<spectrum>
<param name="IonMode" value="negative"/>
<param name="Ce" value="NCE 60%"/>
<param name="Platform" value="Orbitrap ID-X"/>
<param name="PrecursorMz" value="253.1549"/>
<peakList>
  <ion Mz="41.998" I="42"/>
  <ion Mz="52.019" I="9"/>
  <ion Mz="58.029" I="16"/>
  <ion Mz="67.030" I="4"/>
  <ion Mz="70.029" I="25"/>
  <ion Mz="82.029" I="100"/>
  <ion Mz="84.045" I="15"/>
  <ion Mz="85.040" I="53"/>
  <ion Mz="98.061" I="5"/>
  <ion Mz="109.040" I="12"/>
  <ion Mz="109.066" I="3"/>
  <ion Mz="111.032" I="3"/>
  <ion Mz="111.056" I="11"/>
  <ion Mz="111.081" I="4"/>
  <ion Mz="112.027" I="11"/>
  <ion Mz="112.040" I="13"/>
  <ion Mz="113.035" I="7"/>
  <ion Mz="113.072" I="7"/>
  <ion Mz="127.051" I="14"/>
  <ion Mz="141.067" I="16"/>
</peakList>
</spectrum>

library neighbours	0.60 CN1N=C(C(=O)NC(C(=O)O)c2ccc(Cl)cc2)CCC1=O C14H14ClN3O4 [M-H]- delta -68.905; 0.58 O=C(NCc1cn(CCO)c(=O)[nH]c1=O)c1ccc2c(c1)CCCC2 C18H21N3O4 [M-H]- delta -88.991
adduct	[M-H]-
candidate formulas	C8H23ClN6O (0.0 ppm), C11H24F2N2S (-2.6 ppm), C13H22N2O3 (-3.4 ppm), C13H25ClF2 (+3.5 ppm); 5 CHNOPSFCl formulas within 5 ppm
formula	C13H22N2O3
fragments	141.067 C6H9N2O2-, 127.051 C5H7N2O2-, 85.040 C3H5N2O-, 84.045 C4H6NO-, 82.029 C4H4NO-, 70.029 C3H4NO-, 58.029 C2H4NO-, 41.998 CNO-
smiles	CC1CCCC(O)(CNC(=O)C2CCC(=O)N2)C1
